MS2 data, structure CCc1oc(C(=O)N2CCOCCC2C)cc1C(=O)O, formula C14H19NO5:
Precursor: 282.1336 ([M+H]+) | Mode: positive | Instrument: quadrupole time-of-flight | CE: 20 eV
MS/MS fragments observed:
**Tall (> 30 %)** 167.034 [C8H7O4+], 210.076 [C10H12NO4+], 228.087 [C10H14NO5+], 282.134 [C14H20NO5+]
**Short (≤ 5 %)** 211.060 [C10H11O5+]
